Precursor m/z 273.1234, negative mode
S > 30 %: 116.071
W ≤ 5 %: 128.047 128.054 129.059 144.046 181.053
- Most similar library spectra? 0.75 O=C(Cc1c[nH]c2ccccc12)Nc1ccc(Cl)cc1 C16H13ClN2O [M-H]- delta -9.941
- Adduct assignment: [M-H]-
- neutral_monoisotopic_mass: 274.1317
- Determine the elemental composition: C15H18N2O3
- Give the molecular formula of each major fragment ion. 129.059 C9H7N-; 128.047 C6H8O3-; 116.071 C5H10NO2-
- Classification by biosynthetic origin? Amino acids and Peptides / Small peptides
- Substructures: carboxylic acid, amide, benzene ring, indole
- Canonical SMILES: CC(C)C(NC(=O)Cc1c[nH]c2ccccc12)C(=O)O
- Which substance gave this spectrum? 2-[2-(1H-indol-3-yl)acetamido]-3-methylbutanoic acid
- Which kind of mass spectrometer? Bruker timsTOF Pro 2
- Collision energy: 60 eV
- CCS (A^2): 171.5
